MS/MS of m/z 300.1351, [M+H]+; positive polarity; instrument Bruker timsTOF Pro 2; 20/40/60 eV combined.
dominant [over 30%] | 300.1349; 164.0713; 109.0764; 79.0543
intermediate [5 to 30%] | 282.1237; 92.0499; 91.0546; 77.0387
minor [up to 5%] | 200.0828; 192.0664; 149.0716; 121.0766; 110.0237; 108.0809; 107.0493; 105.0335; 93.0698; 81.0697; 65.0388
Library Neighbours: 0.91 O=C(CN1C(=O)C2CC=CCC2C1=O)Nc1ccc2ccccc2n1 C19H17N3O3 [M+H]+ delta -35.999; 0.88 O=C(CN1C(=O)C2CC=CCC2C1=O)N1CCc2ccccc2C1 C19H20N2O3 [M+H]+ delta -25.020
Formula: C16H17N3O3
Smiles: Cc1cccc(NC(=O)CN2C(=O)C3CC=CCC3C2=O)n1
